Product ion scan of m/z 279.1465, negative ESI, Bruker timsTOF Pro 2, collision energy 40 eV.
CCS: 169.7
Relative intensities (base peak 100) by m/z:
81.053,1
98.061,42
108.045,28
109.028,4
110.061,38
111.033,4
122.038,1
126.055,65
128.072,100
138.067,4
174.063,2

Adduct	[M-H]-
Formula	C13H20N4O3
Smiles	CCOc1cc(NCC2(C(N)=O)CCOCC2)ncn1
